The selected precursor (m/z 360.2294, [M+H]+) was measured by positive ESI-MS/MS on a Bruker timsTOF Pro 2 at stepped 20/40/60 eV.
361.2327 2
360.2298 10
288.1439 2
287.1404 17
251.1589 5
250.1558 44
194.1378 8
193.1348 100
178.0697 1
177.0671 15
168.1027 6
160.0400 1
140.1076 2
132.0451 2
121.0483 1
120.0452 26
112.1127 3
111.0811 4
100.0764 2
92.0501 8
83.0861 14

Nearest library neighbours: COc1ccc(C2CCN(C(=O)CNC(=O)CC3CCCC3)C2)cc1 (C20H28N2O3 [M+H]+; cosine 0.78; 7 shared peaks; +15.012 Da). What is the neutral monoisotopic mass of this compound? 359.2209. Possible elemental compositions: C13H29N9OS (+1.5 ppm), C12H31ClFN7O2 (+2.6 ppm), C20H29N3O3 (+3.4 ppm); 27 CHNOPSFCl formulas within 10 ppm. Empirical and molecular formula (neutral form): C20H29N3O3. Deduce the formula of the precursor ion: C20H30N3O3+. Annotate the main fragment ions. 287.1404 C16H19N2O3+, 250.1558 C13H20N3O2+, 193.1348 C11H17N2O+, 177.0671 C9H9N2O2+, 120.0452 C7H6NO+. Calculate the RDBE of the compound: 8. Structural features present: amide, benzene ring. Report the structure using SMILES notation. CCN(CC)C(=O)c1cccc(NC(=O)CNC(=O)C2CCCCC2)c1.
